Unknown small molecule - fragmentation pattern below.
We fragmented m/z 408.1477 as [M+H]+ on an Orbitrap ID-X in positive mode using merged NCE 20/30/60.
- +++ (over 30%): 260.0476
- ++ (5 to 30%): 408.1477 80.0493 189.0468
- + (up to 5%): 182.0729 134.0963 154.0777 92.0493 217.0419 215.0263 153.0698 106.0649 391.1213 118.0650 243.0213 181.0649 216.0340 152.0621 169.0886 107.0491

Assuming [M+H]+, subtracting the adduct gives 408.1477 - 1.0073 = 407.1404 Da for the neutral.
formula_candidates=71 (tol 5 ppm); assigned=C23H22ClN3O2; error=+0.9 ppm; rdbe=14
Fragments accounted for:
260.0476 C14H11ClNO2+, loss of C9H12N2
189.0468 C12H10Cl+, loss of C11H13N3O2
134.0963 C9H12N+, loss of C14H11ClN2O2
92.0493 C6H6N+, loss of C17H17ClN2O2
80.0493 C5H6N+, loss of C18H17ClN2O2
Matched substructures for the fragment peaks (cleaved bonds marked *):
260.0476 *Cc1ccc(Oc2ccc(C(N)=O)cc2Cl)cc1
134.0963 *CCCC(*)c1cccnc1
92.0493 *C(*)c1cccnc1
80.0493 *c1cccnc1
Identified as NC(=O)c1ccc(Oc2ccc(CN3CCCC3c3cccnc3)cc2)c(Cl)c1 (molecular formula C23H22ClN3O2).
